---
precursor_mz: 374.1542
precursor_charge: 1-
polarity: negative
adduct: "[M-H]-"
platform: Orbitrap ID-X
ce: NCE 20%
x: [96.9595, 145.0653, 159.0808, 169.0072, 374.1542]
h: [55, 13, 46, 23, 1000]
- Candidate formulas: C19H25N3O3S (-0.5 ppm), C10H27FN7O3PS (-0.8 ppm), C19H23ClFN5 (-3.0 ppm), C19H28ClF2NS (+4.2 ppm), C16H32ClF2NS2 (-4.8 ppm); 42 CHNOPSFCl formulas within 5 ppm
- Molecular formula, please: C19H25N3O3S
- Molecular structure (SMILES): CN(C)S(=O)(=O)c1ccc(NCC2(c3ccccc3)CCOCC2)nc1
- Exam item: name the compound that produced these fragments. N,N-dimethyl-6-{[(4-phenyloxan-4-yl)methyl]amino}pyridine-3-sulfonamide
